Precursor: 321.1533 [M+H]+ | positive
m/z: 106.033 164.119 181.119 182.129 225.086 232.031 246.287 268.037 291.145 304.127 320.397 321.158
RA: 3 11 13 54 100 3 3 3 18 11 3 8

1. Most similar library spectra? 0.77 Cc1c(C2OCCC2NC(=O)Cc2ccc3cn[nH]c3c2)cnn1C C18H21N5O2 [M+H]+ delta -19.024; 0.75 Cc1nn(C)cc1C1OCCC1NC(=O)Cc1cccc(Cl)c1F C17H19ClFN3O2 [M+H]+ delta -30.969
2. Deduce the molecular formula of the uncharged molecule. C13H19F3N4O2
3. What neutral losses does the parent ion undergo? H3N (ammonia) to 304.127; CH2O (formaldehyde) to 291.145
4. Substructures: urea, pyrazole, trifluoromethyl
5. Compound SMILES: Cc1c(C2OCCC2NC(=O)NC(C)C(F)(F)F)cnn1C
6. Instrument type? Bruker timsTOF Pro 2
7. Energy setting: 20 eV
8. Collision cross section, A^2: 163.6
